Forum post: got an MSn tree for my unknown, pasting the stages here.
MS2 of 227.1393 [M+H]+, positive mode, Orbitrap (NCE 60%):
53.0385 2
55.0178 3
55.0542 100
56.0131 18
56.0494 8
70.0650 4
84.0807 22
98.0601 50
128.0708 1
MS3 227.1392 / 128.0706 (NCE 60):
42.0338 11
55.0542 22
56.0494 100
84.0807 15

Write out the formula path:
C11H19N2O3+, minus C5H9NO gives C6H10NO2+
Formula: C11H18N2O3
Smiles: O=C(O)C1CCCN(C(=O)N2CCCC2)C1
Name: 1-(pyrrolidine-1-carbonyl)piperidine-3-carboxylic acid
